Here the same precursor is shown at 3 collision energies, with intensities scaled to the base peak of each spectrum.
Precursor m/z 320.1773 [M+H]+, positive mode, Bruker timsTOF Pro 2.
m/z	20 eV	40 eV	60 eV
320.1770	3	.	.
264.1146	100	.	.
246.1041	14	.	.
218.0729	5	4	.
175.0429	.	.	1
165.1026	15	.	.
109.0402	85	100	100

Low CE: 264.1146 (C13H15FN3O2+) most intense. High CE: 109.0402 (C5H5N2O+) most intense.
- Main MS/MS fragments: 264.1146 C13H15FN3O2+, 246.1041 C13H13FN3O+, 165.1026 C9H13N2O+, 109.0402 C5H5N2O+
- Based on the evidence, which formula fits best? C17H22FN3O2
- Suggested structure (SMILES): c1cc(F)cc(NC(=O)c2cc(C)n(C(C)(C)C)n2)c1OCC
